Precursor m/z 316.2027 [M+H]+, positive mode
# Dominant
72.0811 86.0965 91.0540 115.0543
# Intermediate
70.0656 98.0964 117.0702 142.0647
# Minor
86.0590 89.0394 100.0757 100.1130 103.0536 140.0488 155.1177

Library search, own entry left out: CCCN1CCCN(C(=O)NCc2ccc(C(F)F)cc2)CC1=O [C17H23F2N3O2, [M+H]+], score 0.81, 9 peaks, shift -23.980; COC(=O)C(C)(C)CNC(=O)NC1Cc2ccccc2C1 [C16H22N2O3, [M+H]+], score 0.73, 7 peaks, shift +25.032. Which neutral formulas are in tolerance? C13H28F3N3S (-0.6 ppm), C18H25N3O2 (+2.4 ppm), C8H23F2N9O2 (+3.6 ppm), C13H25F4N3O (+6.5 ppm); 18 CHNOPSFCl formulas within 10 ppm. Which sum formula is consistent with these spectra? C18H25N3O2. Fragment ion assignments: 117.0702 C9H9+, 115.0543 C9H7+, 91.0540 C7H7+, 86.0965 C5H12N+, 72.0811 C4H10N+. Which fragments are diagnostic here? 91.0540 = benzyl/tropylium. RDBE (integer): 8. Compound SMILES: c1ccc2c(c1)C(CNC(=O)N1CCCN(CCC)C(=O)C1)C2. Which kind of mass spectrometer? Bruker timsTOF Pro 2. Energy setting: 60 eV. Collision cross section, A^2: 171.7.
